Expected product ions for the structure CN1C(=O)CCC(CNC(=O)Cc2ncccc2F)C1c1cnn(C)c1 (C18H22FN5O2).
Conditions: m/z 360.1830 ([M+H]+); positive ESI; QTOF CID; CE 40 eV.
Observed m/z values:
# >30%
133.077 [C8H9N2+]
# 5-30%
110.041 [C6H5FN+], 138.035 [C7H5FNO+], 147.092 [C9H11N2+], 149.108 [C9H13N2+], 175.087 [C10H11N2O+], 194.130, 206.129 [C11H16N3O+]
CCS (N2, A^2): 180.1
